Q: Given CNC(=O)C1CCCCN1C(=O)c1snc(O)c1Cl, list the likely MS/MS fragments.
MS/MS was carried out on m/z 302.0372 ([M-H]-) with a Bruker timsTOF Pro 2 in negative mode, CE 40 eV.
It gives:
    69.975: 8
    73.970: 2
    90.940: 77
    97.970: 25
    133.947: 100
    235.017: 4
CCS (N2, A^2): 227.5
